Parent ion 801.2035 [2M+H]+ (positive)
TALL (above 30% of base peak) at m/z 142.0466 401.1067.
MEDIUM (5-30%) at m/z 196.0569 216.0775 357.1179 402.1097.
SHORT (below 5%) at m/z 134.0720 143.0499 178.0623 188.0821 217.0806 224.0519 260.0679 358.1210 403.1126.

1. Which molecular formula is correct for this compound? C19H14F2N4O4
2. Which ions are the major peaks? 224.0519 C11H8F2NO2+, 196.0569 C10H8F2NO+, 142.0466 C7H6F2N+
3. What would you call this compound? 1-(2,4-difluorophenyl)-5-oxo-N-[4-(5-oxo-4,5-dihydro-1,2,4-oxadiazol-3-yl)phenyl]pyrrolidine-3-carboxamide
4. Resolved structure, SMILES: O=C(Nc1ccc(-c2noc(=O)[nH]2)cc1)C1CC(=O)N(c2ccc(F)cc2F)C1
5. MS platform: Bruker timsTOF Pro 2
6. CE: stepped 20/40/60 eV
7. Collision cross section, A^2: 272.3
